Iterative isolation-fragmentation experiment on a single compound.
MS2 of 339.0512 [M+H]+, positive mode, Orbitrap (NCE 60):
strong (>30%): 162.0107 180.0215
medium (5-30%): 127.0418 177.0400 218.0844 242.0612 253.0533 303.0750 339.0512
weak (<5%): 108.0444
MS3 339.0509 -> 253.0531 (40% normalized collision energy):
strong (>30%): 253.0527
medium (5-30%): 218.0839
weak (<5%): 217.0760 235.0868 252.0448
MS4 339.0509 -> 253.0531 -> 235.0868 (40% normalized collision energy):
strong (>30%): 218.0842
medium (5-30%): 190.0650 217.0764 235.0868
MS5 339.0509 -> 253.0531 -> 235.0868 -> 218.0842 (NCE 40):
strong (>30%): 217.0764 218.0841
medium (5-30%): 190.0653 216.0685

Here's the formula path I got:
C16H11ClF3N2O+ -(CHF3O)-> C15H10ClN2+
FORMULA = C16H10ClF3N2O
SMILES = FC(F)(F)Oc1ccc(Nc2ccc3cccc(Cl)c3n2)cc1
